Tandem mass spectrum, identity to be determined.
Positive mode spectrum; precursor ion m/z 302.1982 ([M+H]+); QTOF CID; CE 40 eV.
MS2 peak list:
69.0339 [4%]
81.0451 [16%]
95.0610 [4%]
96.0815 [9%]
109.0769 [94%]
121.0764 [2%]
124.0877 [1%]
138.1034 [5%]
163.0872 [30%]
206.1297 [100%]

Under [M+H]+, neutral M equals 302.1982 - 1.0073 = 301.1909 Da.
With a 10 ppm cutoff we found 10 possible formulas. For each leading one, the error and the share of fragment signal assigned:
C13H24FN5O2 -1.6 ppm, 100%
C16H23N5O +2.2 ppm, 100%
C14H28N3O2P -3.3 ppm, 89%
C15H28ClN3O -3.9 ppm, 51%
Tie-break: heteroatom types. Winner C16H23N5O (+2.2 ppm, RDBE 8); runner-up C13H24FN5O2 needs more element kinds.
Assign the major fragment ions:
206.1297 C11H16N3O+, loss of C5H8N2
163.0872 C9H11N2O+, loss of C7H13N3
138.1034 C7H12N3+, loss of C9H12N2O
109.0769 C6H9N2+, loss of C10H15N3O
96.0815 C6H10N+, loss of C10H14N4O
95.0610 C5H7N2+, loss of C11H17N3O
81.0451 C4H5N2+, loss of C12H19N3O
These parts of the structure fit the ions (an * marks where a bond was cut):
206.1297 *CN1CCCC(c2noc(C3CC3)n2)C1
109.0769 *Cc1nccn1CC
96.0815 *CN1CCCC(*)C1
95.0610 *c1nccn1CC
The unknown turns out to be 3-(5-cyclopropyl-1,2,4-oxadiazol-3-yl)-1-[(1-ethyl-1H-imidazol-2-yl)methyl]piperidine; its formula is C16H23N5O and its SMILES is CCn1ccnc1CN1CCCC(c2noc(C3CC3)n2)C1.
